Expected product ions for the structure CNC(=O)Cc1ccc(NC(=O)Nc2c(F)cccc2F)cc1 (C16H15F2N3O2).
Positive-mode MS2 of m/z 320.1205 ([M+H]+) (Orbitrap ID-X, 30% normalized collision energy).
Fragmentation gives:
# +, ≤ 5 %
165.102 [C9H13N2O+] / 129.021 [C8H3NO+]
# ++, 5–30 %
134.060 [C8H8NO+] / 132.044 [C8H6NO+]
# +++, > 30 %
289.078 [C15H11F2N2O2+] / 261.083 [C14H11F2N2O+] / 191.081 [C10H11N2O2+] / 130.046 [C6H6F2N+] / 106.065 [C7H8N+]
